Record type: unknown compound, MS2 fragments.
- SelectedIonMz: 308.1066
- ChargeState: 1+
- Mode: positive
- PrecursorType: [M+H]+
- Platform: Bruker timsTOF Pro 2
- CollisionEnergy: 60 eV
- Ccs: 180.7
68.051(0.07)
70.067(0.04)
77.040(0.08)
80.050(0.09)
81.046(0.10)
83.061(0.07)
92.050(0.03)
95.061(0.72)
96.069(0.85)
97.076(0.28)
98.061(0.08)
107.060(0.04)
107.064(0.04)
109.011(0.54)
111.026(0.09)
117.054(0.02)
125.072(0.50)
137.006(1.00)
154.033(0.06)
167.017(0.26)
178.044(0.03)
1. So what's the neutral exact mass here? 307.0991
2. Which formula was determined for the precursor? C14H18N3O3S+
3. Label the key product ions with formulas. 167.017 C8H7O2S+, 137.006 C7H5OS+, 125.072 C6H9N2O+, 109.011 C6H5S+, 97.076 C5H9N2+, 96.069 C5H8N2+, 95.061 C5H7N2+, 81.046 C4H5N2+
4. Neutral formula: C14H17N3O3S
5. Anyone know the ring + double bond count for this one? 8
6. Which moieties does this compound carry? amide, alcohol, thiophene, pyrazole
7. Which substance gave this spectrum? N-[2-hydroxy-1-(1-methyl-1H-pyrazol-4-yl)ethyl]-4H,6H,7H-thieno[3,2-c]pyran-2-carboxamide
8. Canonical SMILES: C1OCCc2sc(C(=O)NC(CO)c3cnn(C)c3)cc21
